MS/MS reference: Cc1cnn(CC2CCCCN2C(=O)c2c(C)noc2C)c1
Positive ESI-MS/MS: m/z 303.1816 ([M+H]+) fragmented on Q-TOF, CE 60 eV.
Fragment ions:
#mz	relative abundance	Annotation
80.050	10	C5H6N+
81.045	4	C4H5N2+
82.029	100	C4H4NO+
96.081	6	C6H10N+
98.097	23	C6H12N+
124.040	14	C6H6NO2+
179.119	23	C10H15N2O+
221.129	4	C12H17N2O2+
